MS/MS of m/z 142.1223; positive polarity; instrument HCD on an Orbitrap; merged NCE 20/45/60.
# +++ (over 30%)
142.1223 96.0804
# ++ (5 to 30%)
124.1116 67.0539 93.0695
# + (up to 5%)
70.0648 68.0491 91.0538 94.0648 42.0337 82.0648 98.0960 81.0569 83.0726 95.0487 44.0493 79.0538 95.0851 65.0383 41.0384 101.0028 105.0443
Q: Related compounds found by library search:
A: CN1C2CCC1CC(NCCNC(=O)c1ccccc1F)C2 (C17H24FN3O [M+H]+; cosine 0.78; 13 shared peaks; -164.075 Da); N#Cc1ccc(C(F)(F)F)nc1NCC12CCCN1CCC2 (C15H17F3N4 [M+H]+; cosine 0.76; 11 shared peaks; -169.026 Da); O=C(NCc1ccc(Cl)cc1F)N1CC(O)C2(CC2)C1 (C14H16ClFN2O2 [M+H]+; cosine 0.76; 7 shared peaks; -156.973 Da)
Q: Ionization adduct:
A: [M+H]+
Q: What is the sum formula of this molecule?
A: C8H15NO
Q: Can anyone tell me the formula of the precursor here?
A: C8H16NO+
Q: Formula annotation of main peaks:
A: 124.1116 C8H14N+; 96.0804 C6H10N+; 94.0648 C6H8N+; 93.0695 C7H9+; 91.0538 C7H7+; 70.0648 C4H8N+; 68.0491 C4H6N+; 67.0539 C5H7+
Q: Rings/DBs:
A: 2
Q: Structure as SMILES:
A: CN1C2CCC1CC(O)C2
Q: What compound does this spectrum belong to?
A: Tropine
Q: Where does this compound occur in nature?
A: Duboisia myoporoides, Datura inoxia, Hyoscyamus albus and others
